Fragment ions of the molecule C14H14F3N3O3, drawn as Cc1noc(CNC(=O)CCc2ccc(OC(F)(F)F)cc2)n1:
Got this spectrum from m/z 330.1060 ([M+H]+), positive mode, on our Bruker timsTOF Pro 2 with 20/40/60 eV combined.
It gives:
175.037/1.00 <C8H6F3O+>
189.053/0.47 <C9H8F3O+>
114.066/0.42 <C4H8N3O+>
103.054/0.22 <C8H7+>
109.045/0.14
85.039/0.13 <C3H5N2O+>
77.039/0.08 <C6H5+>
68.995/0.07 <CF3+>
217.048/0.04 <C10H8F3O2+>
330.106/0.04 <C14H15F3N3O3+>
123.061/0.03
312.095/0.02 <C14H13F3N3O2+>
Ion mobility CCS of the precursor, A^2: 165.4
